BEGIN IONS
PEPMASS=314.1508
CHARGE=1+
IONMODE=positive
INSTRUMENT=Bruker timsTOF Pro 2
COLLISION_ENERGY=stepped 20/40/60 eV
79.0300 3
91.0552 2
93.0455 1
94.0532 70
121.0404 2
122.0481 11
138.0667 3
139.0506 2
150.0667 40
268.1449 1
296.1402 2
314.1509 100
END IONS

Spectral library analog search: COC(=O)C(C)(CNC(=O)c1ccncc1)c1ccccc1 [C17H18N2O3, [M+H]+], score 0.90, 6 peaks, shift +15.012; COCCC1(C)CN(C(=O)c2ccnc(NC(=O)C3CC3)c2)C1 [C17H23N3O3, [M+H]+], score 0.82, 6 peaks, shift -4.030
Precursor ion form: [M+H]+
Candidate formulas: C17H19N3O3 (+2.8 ppm), C15H21F2N3S (+3.5 ppm), C12H19F4N3O2 (+7.0 ppm), C14H20F5NO (-9.5 ppm); 34 CHNOPSFCl formulas within 10 ppm
Elemental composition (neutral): C17H19N3O3
Interpreted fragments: 150.0667 C7H8N3O+; 122.0481 C6H6N2O+; 94.0532 C5H6N2+
Candidate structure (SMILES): CCC(CNC(=O)c1cnnc(C)c1)(C(=O)O)c1ccccc1
